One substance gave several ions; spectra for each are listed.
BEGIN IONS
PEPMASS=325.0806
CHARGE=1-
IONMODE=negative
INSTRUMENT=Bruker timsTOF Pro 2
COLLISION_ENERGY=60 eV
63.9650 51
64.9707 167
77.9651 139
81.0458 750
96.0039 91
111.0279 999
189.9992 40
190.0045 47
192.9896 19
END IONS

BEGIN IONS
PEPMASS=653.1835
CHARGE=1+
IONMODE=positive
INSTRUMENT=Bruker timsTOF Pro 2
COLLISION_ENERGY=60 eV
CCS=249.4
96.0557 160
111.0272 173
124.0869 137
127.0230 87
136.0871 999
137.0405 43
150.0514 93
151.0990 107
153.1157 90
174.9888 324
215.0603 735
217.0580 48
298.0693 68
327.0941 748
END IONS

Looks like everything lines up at 326.0879 from 325.0806 as [M-H]-; 326.0881 from 653.1835 as [2M+H]+ neutral.
formula: C13H18N4O2S2
fragments: from the [2M+H]+ precursor, 174.9888 C6H7O2S2+; 136.0871 C7H10N3+; 124.0869 C6H10N3+; 111.0272 C6H7S+; 96.0557 C4H6N3+
smiles: Cc1cc(S(=O)(=O)NCc2nnc(C)n2C2CC2)sc1C
name: N-[(4-cyclopropyl-5-methyl-4H-1,2,4-triazol-3-yl)methyl]-4,5-dimethylthiophene-2-sulfonamide
